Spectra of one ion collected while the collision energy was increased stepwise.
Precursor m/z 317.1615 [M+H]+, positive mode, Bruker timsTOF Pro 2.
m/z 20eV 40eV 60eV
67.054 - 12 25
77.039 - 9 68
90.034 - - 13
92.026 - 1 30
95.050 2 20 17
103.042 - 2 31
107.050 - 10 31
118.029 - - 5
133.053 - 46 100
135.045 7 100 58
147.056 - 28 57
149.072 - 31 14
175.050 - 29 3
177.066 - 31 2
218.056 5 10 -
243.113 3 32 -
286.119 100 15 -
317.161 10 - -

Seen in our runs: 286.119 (C15H16N3O3+) tops the low-energy scan, 133.053 (C6H5N4+) tops the high-energy scan.
Fragments	286.119 C15H16N3O3+, 243.113 C14H15N2O2+, 177.066 C9H9N2O2+, 175.050 C9H7N2O2+, 149.072 C8H9N2O+, 147.056 C8H7N2O+, 133.053 C6H5N4+, 107.050 C7H7O+
Formula	C16H20N4O3
Smiles	CNC(=O)C1CCCC1Nc1nnc(-c2ccc(OC)cc2)o1
Name	2-{[5-(4-methoxyphenyl)-1,3,4-oxadiazol-2-yl]amino}-N-methylcyclopentane-1-carboxamide
